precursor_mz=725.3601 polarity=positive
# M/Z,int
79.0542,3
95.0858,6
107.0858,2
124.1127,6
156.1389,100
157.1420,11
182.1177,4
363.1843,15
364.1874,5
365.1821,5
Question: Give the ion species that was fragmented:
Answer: [2M+H]+
Question: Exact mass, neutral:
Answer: 362.1761
Question: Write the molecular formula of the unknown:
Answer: C20H27ClN2O2
Question: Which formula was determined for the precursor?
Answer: C40H55Cl2N4O4+
Question: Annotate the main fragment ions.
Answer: 363.1843 C20H28ClN2O2+, 156.1389 C9H18NO+, 95.0858 C7H11+
Question: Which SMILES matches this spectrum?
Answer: COCC1(C2CCC2)CN(C(=O)NC2CC(c3cccc(Cl)c3)C2)C1
Question: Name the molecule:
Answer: 3-cyclobutyl-3-(methoxymethyl)-N-[(1r,3r)-3-(3-chlorophenyl)cyclobutyl]azetidine-1-carboxamide
Question: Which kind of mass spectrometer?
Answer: Bruker timsTOF Pro 2
Question: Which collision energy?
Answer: 60 eV
Question: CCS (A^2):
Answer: 279.3
